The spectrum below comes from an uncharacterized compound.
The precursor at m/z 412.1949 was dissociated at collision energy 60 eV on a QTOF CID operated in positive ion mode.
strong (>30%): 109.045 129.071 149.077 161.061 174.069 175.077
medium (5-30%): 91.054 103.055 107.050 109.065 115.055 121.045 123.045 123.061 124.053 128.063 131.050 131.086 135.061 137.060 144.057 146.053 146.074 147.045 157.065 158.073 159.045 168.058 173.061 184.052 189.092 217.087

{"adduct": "[M+H]+", "neutral_mass": "411.1846", "fragments": "149.077 C10H10F+, 146.053 C10H7F+, 135.061 C9H8F+, 109.045 C7H6F+, 107.050 C7H7O+", "formula": "C24H26FNO4", "rdbe": "12", "groups": "amide, methoxy, benzene ring, aryl fluoride", "smiles": "COc1ccc2c(c1)C1(CCO2)CC1C(=O)NC1(c2cccc(F)c2)CCOCC1"}
